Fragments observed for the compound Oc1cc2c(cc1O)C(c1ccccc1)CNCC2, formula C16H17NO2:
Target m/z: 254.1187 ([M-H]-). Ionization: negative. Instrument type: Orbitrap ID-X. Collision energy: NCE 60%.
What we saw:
> 30 %: 209.060 [C14H9O2-],211.076 [C14H11O2-]
5–30 %: 148.040 [C8H6NO2-],162.056 [C9H8NO2-],197.060 [C13H9O2-],212.084 [C14H12O2-],223.076 [C15H11O2-]
≤ 5 %: 147.045 [C9H7O2-]
